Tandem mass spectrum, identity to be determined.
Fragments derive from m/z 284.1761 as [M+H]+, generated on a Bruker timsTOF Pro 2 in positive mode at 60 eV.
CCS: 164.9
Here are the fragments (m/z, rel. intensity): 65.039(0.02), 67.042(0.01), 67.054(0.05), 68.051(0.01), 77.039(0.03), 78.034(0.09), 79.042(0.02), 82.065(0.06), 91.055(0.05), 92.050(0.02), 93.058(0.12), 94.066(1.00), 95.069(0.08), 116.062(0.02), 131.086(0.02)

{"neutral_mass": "283.1685", "fragments": "94.066 C6H8N+, 93.058 C6H7N+, 91.055 C7H7+, 82.065 C5H8N+, 78.034 C5H4N+", "diagnostic_ions": "91.055 = benzyl/tropylium, 77.039 = phenyl", "formula": "C17H21N3O", "rdbe": "9", "groups": "urea, benzene ring", "smiles": "Cn1ccc(CNC(=O)NC2(C)Cc3ccccc3C2)c1"}
